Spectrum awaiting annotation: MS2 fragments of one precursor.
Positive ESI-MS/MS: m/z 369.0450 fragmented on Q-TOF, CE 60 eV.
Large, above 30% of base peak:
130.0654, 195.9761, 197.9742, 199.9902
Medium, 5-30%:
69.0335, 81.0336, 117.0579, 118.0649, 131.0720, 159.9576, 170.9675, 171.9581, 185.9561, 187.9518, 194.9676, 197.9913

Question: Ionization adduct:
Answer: [M+H]+
Question: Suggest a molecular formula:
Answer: C15H17BrN2O4
Question: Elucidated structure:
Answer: O=C(NCC1(C(=O)O)CC1)C1CCOC1c1cncc(Br)c1
